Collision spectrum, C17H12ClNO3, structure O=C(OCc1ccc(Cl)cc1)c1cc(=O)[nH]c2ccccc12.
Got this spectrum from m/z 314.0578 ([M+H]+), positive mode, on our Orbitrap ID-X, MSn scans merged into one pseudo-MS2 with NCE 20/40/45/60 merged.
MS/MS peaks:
125.0152 100
314.0576 94
89.0384 17
172.0393 10
116.0494 10
145.0522 9
98.9995 8
63.0228 8
